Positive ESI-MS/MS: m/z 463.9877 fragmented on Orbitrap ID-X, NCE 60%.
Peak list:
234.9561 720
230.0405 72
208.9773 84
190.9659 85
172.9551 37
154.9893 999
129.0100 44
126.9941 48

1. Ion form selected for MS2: [M+H]+
2. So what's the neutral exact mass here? 462.9811
3. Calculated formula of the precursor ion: C15H10ClF6NO5P+
4. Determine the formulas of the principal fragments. 234.9561 C7H5ClO5P+; 190.9659 C6H5ClO3P+; 154.9893 C6H4O3P+
5. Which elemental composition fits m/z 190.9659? C6H5ClO3P+
6. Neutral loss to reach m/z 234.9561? C8H5F6N
7. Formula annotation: C15H9ClF6NO5P
8. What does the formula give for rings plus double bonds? 9
9. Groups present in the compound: amide, phosphate, benzene ring, trifluoromethyl, aryl chloride
10. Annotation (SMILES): C(=O)(Nc1cc(C(F)(F)F)cc(C(F)(F)F)c1)c1cc(Cl)ccc1OP(=O)(O)O
